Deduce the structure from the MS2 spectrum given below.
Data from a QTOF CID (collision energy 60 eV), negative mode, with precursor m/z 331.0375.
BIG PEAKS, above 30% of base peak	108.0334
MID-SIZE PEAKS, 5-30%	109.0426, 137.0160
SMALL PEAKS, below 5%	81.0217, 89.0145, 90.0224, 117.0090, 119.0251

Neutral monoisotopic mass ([M-H]-): 331.0375 + 1.0073 = 332.0448 Da
109 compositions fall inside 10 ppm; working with C13H11F3N2O3S (+1.6 ppm; RDBE 8).
Major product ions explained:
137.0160 C6H2FN2O-, loss of C7H8F2O2S
108.0334 C5H4N2O-, loss of C8H6F3O2S
Possible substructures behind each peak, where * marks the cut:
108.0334 *Nc1ncccc1O*
Pretty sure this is N-[3-(difluoromethoxy)pyridin-2-yl]-1-(3-fluorophenyl)methanesulfonamide, C13H11F3N2O3S, SMILES O=S(=O)(Cc1cccc(F)c1)Nc1ncccc1OC(F)F.
